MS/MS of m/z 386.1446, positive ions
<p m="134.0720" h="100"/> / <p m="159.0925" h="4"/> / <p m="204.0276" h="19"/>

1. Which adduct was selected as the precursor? [M+H]+
2. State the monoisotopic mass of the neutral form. 385.1362
3. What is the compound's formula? C16H18F3N5O3
4. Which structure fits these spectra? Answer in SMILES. COCc1nc2n(n1)CC(NC(=O)c1cccnc1OCC(F)(F)F)CC2
5. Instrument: Bruker timsTOF Pro 2
6. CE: 40 eV
7. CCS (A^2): 183.2
